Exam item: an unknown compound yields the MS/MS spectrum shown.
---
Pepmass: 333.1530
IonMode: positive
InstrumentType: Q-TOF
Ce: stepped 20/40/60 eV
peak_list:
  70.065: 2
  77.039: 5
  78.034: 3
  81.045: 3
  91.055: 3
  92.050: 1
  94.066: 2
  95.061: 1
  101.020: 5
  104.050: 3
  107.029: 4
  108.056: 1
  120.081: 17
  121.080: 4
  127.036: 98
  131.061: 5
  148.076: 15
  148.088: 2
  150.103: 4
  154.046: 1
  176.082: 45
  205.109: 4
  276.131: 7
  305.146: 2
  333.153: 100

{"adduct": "[M+H]+", "formula": "C17H18F2N4O", "smiles": "CN(Cc1ccc(F)c(F)c1)C(=O)c1ccc(N2CCCC2)nn1"}
